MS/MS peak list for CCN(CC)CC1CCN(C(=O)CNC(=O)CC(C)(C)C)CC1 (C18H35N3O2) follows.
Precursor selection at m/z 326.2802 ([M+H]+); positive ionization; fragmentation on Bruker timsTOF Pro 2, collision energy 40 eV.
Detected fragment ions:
98.0968 1.00, 99.0809 0.08, 155.1184 0.06, 228.2080 0.17
